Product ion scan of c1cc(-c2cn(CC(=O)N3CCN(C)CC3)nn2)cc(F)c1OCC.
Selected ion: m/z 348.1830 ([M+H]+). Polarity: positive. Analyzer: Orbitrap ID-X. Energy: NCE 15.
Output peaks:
strong (>30%): 57.0573 99.0917 141.1023 153.0710 320.1769 348.1826
medium (5-30%): 58.0651 97.0760 98.0838 101.1073 192.0820 277.1350
weak (<5%): 69.0573 70.0652 125.0398 142.1102 166.0976 194.0977 292.1828
